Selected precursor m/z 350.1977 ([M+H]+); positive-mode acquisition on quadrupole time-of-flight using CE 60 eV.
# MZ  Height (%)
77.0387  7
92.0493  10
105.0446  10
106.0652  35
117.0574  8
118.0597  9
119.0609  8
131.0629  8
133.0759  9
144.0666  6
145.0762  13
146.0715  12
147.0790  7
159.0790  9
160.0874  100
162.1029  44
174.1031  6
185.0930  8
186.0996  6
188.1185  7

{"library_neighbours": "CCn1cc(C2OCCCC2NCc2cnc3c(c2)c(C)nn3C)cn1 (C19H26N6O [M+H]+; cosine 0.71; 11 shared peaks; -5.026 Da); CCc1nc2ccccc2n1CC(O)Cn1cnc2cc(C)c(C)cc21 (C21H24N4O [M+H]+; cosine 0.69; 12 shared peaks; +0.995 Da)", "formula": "C20H23N5O", "fragments": "162.1029 C9H12N3+, 160.0874 C9H10N3+, 106.0652 C7H8N+", "diagnostic_ions": "77.0387 = phenyl", "smiles": "Cc1nn(C)c2ncc(CN(Cc3ccc(C(N)=O)cc3)C3CC3)cc12"}
